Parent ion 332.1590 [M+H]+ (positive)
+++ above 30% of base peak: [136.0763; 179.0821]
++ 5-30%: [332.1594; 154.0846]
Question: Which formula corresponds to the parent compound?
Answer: C15H20F3N3O2
Question: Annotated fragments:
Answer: 179.0821 C9H11N2O2+; 154.0846 C6H11F3N+
Question: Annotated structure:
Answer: Cc1ccc(CNC(=O)N2CCCC(C(F)(F)F)C2)c(=O)n1C
Question: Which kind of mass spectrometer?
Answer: Bruker timsTOF Pro 2
Question: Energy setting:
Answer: 20 eV
Question: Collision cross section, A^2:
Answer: 171.5
